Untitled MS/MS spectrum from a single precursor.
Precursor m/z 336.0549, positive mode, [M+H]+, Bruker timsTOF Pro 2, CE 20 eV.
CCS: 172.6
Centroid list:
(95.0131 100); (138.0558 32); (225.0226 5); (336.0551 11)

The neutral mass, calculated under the [M+H]+ assumption, is 336.0549 - 1.0073 = 335.0476 Da.
Accurate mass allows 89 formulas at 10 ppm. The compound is C15H11ClFN3O3 (+1.0 ppm, 11 rings plus double bonds).
Going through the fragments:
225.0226 C10H7ClFN2O+, loss of C5H5NO2
95.0131 C5H3O2+, loss of C10H9ClFN3O
Formula C15H11ClFN3O3 - structure CC(NC(=O)c1ccoc1)c1nc(-c2cccc(Cl)c2F)no1.
